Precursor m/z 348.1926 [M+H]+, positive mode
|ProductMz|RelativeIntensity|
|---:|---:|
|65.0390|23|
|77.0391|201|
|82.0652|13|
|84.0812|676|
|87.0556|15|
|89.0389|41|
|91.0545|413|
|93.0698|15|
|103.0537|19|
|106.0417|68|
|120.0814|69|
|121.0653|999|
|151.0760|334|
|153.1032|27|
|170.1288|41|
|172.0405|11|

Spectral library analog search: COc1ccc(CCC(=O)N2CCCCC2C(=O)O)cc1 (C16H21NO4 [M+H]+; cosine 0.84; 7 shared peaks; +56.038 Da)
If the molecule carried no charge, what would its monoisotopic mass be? 347.1845
What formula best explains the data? C18H25N3O4
Determine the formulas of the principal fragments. 121.0653 C8H9O+, 91.0545 C7H7+, 84.0812 C5H10N+
Substructure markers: 121.0653 = methoxybenzyl; 91.0545 = benzyl/tropylium; 84.0812 = tetrahydropyridinium (piperidine type); 77.0391 = phenyl
Can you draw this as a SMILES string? COc1ccc(CC(=O)N2CCCC(N3CCNC3=O)C2)c(OC)c1
Instrument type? Bruker timsTOF Pro 2
Which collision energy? 60 eV
Collision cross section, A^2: 179.3
